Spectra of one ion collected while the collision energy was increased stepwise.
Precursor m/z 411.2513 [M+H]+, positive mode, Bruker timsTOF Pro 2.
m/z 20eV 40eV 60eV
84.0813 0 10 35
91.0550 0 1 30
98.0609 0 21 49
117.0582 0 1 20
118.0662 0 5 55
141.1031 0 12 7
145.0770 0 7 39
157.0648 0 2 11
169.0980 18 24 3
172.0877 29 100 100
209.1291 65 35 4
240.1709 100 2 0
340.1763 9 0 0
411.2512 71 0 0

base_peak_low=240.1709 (C12H22N3O2+); base_peak_high=172.0877 (C10H10N3+)
Fragments	240.1709 C12H22N3O2+; 209.1291 C11H17N2O2+; 172.0877 C10H10N3+; 169.0980 C8H13N2O2+; 157.0648 C11H9O+; 145.0770 C9H9N2+; 141.1031 C7H13N2O+; 98.0609 C5H8NO+
Formula	C22H30N6O2
Smiles	CC(c1ccc(-n2cncn2)cc1)N(C)C(=O)C1CCCN(C(=O)N2CCCC2)C1
